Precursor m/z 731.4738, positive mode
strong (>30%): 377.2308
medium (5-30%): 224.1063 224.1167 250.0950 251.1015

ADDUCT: [2M+Na]+
FORMULA: C21H30N4O
SMILES: CCC1CCC(NC(=O)NCCc2nccn2Cc2ccccc2)CC1
INSTRUMENT: Bruker timsTOF Pro 2
COLLISION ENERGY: 60 eV
CCS: 283.5
